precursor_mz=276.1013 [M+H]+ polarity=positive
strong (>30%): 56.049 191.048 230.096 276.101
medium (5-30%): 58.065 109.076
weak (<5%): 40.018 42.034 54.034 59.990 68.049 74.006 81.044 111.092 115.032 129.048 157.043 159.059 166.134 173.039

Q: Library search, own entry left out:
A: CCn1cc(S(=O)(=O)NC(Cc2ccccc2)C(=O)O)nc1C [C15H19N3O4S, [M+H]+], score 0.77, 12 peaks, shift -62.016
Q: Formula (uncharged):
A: C10H17N3O4S
Q: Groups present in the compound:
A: carboxylic acid; sulfonamide; imidazole
Q: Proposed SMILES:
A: CCn1cc(S(=O)(=O)N(C)C(C)C(=O)O)nc1C
Q: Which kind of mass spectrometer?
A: Orbitrap ID-X
Q: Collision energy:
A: merged NCE 20/30/60
